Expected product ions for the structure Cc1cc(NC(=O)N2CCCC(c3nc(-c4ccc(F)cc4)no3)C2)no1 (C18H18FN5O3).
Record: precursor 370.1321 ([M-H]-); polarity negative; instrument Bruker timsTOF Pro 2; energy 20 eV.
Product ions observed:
strong (>30%): 370.1321 [C18H17FN5O3-] 97.0405 [C4H5N2O-] 217.0783 [C12H10FN2O-] 272.0846 [C14H11FN3O2-]
medium (5-30%): 140.0465 [C5H6N3O2-] 166.0619 [C7H8N3O2-] 244.0530 [C12H7FN3O2-] 260.0832
